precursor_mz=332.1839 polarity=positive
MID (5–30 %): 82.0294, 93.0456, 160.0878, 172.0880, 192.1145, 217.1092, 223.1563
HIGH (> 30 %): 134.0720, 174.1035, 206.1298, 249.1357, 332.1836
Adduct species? [M+H]+. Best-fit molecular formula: C15H21N7O2. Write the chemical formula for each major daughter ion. 249.1357 C12H17N4O2+, 206.1298 C11H16N3O+, 134.0720 C7H8N3+. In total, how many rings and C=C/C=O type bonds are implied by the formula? 9. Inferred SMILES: O=C(NCC1CC(OC)CN1c1cc(C)ncn1)c1cnnn1C. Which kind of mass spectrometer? Bruker timsTOF Pro 2. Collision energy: stepped 20/40/60 eV. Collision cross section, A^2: 180.9.
